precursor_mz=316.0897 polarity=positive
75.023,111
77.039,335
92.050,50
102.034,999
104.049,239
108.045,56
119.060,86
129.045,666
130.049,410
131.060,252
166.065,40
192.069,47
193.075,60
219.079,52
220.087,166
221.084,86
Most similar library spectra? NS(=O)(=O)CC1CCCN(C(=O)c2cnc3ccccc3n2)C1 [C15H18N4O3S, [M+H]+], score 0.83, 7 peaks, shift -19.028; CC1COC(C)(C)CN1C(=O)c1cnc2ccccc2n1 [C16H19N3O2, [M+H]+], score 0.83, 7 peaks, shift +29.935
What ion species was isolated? [M+H]+
exact_mass_neutral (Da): 315.0819
Candidate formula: C16H11F2N3O2
Are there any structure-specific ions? 77.039 = phenyl
Elucidated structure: O=C(Nc1ccc(OC(F)F)cc1)c1cnc2ccccc2n1
Known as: N-[4-(difluoromethoxy)phenyl]quinoxaline-2-carboxamide
Instrument: Bruker timsTOF Pro 2
Which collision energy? 60 eV
CCS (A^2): 177.9
